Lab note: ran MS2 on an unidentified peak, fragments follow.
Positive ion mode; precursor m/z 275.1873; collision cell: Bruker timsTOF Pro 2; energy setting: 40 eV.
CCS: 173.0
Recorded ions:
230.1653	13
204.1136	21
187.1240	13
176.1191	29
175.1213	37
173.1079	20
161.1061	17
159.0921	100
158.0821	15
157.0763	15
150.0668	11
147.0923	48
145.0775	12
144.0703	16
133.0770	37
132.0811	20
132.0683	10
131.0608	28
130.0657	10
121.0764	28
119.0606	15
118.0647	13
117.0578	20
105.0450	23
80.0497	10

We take [M+H]+, so the intact neutral weighs 275.1873 - 1.0073 = 274.1800 Da.
Mass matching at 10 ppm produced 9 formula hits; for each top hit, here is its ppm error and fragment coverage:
C12H23FN4O2 -1.8 ppm, 19%
C15H22N4O +2.4 ppm, 85%
C13H27N2O2P -3.6 ppm, 19%
C14H27ClN2O -4.3 ppm, 10%
C8H19FN10 +8.0 ppm, 62%
The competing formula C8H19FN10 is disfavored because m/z 230.1653, explained by C15H22N4O as C14H20N3+, is not a subformula ion of it.
On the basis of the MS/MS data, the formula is C15H22N4O (+2.4 ppm; 7 rings and double bonds).
Peak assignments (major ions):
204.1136 C11H14N3O+, loss of C4H9N
176.1191 C10H14N3+, loss of C5H9NO
173.1079 C11H13N2+, loss of C4H10N2O
159.0921 C10H11N2+, loss of C5H12N2O
147.0923 C9H11N2+, loss of C6H12N2O
133.0770 C8H9N2+, loss of C7H14N2O
131.0608 C8H7N2+, loss of C7H16N2O
121.0764 C7H9N2+, loss of C8H14N2O
105.0450 C6H5N2+, loss of C9H18N2O
Annotation: NC(=O)c1cc(N2CCC(NCC3CC3)CC2)ccn1, C15H22N4O
